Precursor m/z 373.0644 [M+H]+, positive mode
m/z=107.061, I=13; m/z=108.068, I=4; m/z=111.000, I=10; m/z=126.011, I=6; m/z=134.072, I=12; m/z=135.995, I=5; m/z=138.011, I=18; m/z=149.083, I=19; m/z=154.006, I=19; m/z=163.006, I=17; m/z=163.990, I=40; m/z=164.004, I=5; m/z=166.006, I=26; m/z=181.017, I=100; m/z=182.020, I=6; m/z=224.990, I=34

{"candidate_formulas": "C13H14ClFN6O2S (-0.1 ppm), C16H13ClN6OS (+3.0 ppm), C13H16F4N2O2S2 (-4.9 ppm), C17H18ClFO4S (-7.3 ppm), C11H21F4O3PS2 (-9.3 ppm); 182 CHNOPSFCl formulas within 10 ppm", "formula": "C16H13ClN6OS", "fragments": "224.990 C9H6ClN2OS+, 163.990 C8H3ClNO+, 163.006 C8H4ClN2+, 149.083 C7H9N4+", "smiles": "Cc1cc(C)n2nc(SCc3nc4cc(Cl)ccc4c(=O)[nH]3)nc2n1", "instrument": "Bruker timsTOF Pro 2", "collision_energy": "60 eV", "ccs": "183.0"}
